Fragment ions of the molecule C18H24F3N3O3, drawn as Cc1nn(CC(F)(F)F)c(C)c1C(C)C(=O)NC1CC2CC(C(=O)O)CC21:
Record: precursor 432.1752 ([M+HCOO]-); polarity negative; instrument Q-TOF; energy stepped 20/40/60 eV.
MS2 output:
(149.071) 41 (C8H9N2O-)
(192.113) 80 (C10H14N3O-)
(282.162) 407
(308.141) 52
(326.152) 381
(346.158) 116
(366.165) 89
(386.170) 1000 (C18H23F3N3O3-)
CCS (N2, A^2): 189.9
